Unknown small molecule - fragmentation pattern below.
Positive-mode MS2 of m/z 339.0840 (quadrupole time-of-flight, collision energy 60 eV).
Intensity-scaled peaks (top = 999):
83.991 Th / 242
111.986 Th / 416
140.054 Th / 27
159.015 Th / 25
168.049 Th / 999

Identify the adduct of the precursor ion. [M+H]+. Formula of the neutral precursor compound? C15H18N2O3S2. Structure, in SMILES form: CC(C)(C)c1nc(C(=O)Nc2ccccc2S(C)(=O)=O)cs1.
